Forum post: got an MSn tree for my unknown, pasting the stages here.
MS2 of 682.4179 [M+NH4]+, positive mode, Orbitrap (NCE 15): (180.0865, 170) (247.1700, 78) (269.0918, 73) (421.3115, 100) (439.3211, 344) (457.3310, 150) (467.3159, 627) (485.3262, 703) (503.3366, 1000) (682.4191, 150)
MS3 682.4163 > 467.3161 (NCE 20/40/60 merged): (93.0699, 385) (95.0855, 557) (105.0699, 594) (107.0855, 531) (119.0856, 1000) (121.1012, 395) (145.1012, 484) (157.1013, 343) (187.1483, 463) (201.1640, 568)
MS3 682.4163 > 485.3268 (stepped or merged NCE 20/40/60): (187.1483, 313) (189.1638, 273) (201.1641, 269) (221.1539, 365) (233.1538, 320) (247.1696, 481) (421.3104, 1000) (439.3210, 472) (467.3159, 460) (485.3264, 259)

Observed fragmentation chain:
C36H60NO11+ -(C6H17NO7)-> C30H43O4+
C36H60NO11+ -(C6H15NO6)-> C30H45O5+
Question: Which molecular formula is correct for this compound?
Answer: C36H56O11
Question: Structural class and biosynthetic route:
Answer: Terpenoids / Triterpenoids
Question: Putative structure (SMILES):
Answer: CC1(C)CCC2(C(=O)OC3OC(CO)C(O)C(O)C3O)CCC3(C)C(=CCC4C5(C)CCC(O)C(C)(C(=O)O)C5CCC43C)C2C1O
Question: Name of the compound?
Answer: Ilexhainanoside D
